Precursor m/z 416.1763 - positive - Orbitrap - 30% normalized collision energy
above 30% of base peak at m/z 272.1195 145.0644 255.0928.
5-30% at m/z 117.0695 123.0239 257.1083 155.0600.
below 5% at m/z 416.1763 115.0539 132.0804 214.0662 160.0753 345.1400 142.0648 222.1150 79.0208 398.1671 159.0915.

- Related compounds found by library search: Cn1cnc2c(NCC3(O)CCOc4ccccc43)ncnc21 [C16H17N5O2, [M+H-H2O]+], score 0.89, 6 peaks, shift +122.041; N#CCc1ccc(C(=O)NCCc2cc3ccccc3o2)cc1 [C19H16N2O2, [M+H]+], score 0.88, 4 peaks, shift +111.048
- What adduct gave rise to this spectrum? [M+H]+
- If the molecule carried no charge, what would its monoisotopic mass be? 415.1696
- What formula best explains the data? C25H22FN3O2
- Anyone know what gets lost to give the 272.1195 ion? C10H8O
- Substructure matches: amide; benzene ring; aryl fluoride
- What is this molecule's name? 2-fluoro-N-(3-{N-[(2-phenylcyclopropyl)carbonyl]ethanehydrazonoyl}phenyl)benzamide
- What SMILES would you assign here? CC(=NNC(=O)C1CC1c1ccccc1)c1cccc(NC(=O)c2ccccc2F)c1
